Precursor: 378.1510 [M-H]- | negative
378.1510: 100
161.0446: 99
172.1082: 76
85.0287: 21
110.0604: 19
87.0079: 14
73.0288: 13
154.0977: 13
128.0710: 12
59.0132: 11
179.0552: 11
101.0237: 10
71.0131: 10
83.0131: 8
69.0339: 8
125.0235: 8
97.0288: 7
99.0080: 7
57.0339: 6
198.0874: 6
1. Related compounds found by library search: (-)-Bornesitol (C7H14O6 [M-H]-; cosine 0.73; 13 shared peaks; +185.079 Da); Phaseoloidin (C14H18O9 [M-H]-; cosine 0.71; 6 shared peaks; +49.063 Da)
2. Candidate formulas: C15H24ClF2N5O2 (-1.0 ppm), C10H25Cl2F2N9 (+1.2 ppm), C14H25N3O9 (-2.1 ppm), C11H25F3N5O4P (-3.6 ppm), C18H25N3O4S (+4.5 ppm); 38 CHNOPSFCl formulas within 5 ppm
3. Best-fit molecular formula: C14H25N3O9
4. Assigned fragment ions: 172.1082 C7H14N3O2-; 161.0446 C6H9O5-; 154.0977 C7H12N3O-; 128.0710 C6H10NO2-; 110.0604 C6H8NO-; 87.0079 C3H3O3-; 85.0287 C4H5O2-; 73.0288 C3H5O2-
5. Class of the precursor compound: Organic oxygen compounds > Organooxygen compounds > Carbohydrates and carbohydrate conjugates
6. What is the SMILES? CC1OC(OC2C(O)C(O)C(O)C(O)C2O)C(N)CC1N=C(N)C(=O)O
7. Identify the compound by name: Kasuminl
8. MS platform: Orbitrap ID-X
9. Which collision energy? stepped or merged NCE 20/30/60
